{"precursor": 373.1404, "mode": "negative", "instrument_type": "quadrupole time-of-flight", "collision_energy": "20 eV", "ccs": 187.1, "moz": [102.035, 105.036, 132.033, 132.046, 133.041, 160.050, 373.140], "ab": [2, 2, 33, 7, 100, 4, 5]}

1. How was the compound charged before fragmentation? [M-H]-
2. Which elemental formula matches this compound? C20H18N6O2
3. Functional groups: amide; benzene ring; pyrazole
4. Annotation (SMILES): O=C(Cn1nnc2ccccc2c1=O)NCc1ccccc1Cn1cccn1
